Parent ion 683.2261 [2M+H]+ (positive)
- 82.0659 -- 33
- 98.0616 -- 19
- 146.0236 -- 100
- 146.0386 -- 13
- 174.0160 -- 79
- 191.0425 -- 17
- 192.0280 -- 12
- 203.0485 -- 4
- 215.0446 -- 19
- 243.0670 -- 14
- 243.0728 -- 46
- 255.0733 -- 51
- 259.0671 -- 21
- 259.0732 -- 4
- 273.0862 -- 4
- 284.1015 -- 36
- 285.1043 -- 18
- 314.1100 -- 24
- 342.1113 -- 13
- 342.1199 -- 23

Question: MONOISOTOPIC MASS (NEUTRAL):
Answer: 341.1100
Question: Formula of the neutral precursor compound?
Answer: C14H14F3N5O2
Question: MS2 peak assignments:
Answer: 174.0160 C7H3F3NO+, 98.0616 C5H8NO+, 82.0659 C5H8N+
Question: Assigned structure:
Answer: O=C(c1ccc(C(F)(F)F)cn1)N1CCC(O)(Cn2ccnn2)C1
Question: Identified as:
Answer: 3-[(1H-1,2,3-triazol-1-yl)methyl]-1-[5-(trifluoromethyl)pyridine-2-carbonyl]pyrrolidin-3-ol
Question: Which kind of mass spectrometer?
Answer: Bruker timsTOF Pro 2
Question: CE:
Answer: 60 eV
Question: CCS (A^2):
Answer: 249.0
